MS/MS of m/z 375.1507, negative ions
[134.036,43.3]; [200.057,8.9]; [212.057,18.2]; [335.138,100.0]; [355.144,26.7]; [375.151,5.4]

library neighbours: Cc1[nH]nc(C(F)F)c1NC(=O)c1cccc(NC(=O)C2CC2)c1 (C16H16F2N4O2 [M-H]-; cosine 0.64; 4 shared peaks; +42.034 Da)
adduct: [M-H]-
formula: C16H18F2N8O
smiles: O=C(Nc1cnn(Cc2nnc3n2CCCC3)c1)c1ccnn1CC(F)F
instrument: Orbitrap ID-X
collision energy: 20% (normalized)
